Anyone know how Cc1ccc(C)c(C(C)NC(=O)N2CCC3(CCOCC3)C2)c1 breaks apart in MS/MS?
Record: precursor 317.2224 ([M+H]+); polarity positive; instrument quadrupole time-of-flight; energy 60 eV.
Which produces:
133.1017: 800 = C10H13+ | 131.0862: 470 = C10H11+ | 118.0779: 327 = C9H10+ | 117.0704: 431 = C9H9+ | 115.0547: 373 = C9H7+ | 107.0860: 82 = C8H11+ | 105.0704: 999 = C8H9+ | 103.0542: 105 = C8H7+ | 93.0702: 114 = C7H9+ | 91.0547: 631 = C7H7+ | 79.0547: 234 = C6H7+ | 77.0390: 168 = C6H5+
